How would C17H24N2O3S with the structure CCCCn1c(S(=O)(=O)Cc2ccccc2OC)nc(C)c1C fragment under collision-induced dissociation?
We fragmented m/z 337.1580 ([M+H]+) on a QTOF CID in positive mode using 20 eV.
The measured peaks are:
273.1967 | 100; 121.0652 | 52
337.1587 | 17; 241.1708 | 9
91.0550 | 5; 199.0904 | 3
CCS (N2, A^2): 171.8
